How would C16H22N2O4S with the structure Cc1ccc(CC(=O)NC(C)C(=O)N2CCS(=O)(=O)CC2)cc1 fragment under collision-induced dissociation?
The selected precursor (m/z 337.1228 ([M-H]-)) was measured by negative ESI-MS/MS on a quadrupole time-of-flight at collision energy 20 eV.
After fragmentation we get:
245.130:999[C14H17N2O2-] 219.114:848[C12H15N2O2-] 113.072:228[C5H9N2O-] 337.123:88[C16H21N2O4S-] 113.035:85[C4H5N2O2-] 202.087:52[C12H12NO2-] 90.986:35[C2H3O2S-] 131.049:29[C9H7O-]
